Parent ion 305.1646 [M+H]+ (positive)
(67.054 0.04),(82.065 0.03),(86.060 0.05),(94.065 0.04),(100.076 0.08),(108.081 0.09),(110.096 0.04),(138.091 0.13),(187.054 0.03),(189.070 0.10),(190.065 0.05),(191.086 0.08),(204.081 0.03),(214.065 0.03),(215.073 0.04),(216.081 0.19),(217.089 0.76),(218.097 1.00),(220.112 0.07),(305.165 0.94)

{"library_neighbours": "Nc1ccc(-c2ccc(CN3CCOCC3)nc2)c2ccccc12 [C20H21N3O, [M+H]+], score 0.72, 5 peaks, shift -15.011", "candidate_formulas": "C20H20N2O (-0.8 ppm), C7H19F3N8O2 (-3.2 ppm), C15H20F4N2 (+3.5 ppm), C13H17FN8 (+4.3 ppm); 12 CHNOPSFCl formulas within 5 ppm", "formula": "C20H20N2O", "precursor_ion": "C20H21N2O+", "fragments": "218.097 C16H12N+; 217.089 C16H11N+; 216.081 C16H10N+", "groups": "tertiary amine, benzene ring, indole, morpholine, alkyne", "smiles": "C(#CCn1c2ccccc2c2ccccc21)CN1CCOCC1", "instrument": "Orbitrap ID-X, MSn scans merged into one pseudo-MS2", "collision_energy": "NCE 20/30/40/60 merged"}
